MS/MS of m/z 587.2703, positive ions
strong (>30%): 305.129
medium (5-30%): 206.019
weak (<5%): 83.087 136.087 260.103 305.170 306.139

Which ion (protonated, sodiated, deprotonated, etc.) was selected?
[2M+Na]+
Give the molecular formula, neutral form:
C14H22N2O2S
Write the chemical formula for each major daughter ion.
83.087 C6H11+
Identify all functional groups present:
amide, lactam, thioether
Enter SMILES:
C1(C(=O)N(C(C)C)C2CC2)CSC2(C)CCC(=O)N12
Which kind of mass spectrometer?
Bruker timsTOF Pro 2
CE:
60 eV
Collision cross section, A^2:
233.3
